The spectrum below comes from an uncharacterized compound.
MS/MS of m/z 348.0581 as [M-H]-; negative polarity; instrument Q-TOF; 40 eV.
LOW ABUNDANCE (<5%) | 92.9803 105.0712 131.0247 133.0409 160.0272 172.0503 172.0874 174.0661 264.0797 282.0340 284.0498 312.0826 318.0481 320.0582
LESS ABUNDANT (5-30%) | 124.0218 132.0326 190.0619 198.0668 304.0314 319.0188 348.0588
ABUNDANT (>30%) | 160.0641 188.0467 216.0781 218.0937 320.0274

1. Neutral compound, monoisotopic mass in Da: 349.0652
2. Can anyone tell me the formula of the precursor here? C16H15ClN3O2S-
3. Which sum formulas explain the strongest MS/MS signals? 320.0274 C14H11ClN3O2S-, 319.0188 C14H10ClN3O2S-, 304.0314 C14H11ClN3OS-, 218.0937 C11H12N3O2-, 216.0781 C11H10N3O2-, 198.0668 C11H8N3O-, 190.0619 C9H8N3O2-, 188.0467 C9H6N3O2-
4. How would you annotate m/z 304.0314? C14H11ClN3OS-
5. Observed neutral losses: C2H4 (ethylene) to 320.0274
6. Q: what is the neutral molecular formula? C16H16ClN3O2S
7. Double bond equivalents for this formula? 10
8. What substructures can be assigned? amide; benzene ring; thiophene; imidazole; aryl chloride
9. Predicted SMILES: CN(Cc1ccc(Cl)s1)C(=O)c1ccc2c(c1)[nH]c(=O)n2CC
